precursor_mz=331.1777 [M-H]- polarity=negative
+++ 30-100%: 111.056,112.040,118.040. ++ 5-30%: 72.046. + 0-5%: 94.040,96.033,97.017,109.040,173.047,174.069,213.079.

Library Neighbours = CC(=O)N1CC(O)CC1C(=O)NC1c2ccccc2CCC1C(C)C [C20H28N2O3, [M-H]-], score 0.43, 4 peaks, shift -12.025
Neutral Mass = 332.1848
Formula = C17H24N4O3
Name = 3-hydroxy-N,5,5-trimethyl-N-{[3-(pyridin-3-yl)-1,2,4-oxadiazol-5-yl]methyl}hexanamide
Smiles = C(O)(CC(=O)N(C)Cc1nc(-c2cccnc2)no1)CC(C)(C)C
Instrument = Bruker timsTOF Pro 2
Collision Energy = 40 eV
Ccs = 183.4
